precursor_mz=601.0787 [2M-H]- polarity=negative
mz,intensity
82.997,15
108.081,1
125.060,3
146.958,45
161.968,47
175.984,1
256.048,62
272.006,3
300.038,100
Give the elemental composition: C12H15NO4S2
Can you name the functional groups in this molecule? carboxylic acid, sulfonamide, piperidine, thiophene
Assigned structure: O=C(O)C1CC12CCN(S(=O)(=O)c1cccs1)CC2
Instrument: Bruker timsTOF Pro 2
Which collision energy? 60 eV
Collision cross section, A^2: 216.0
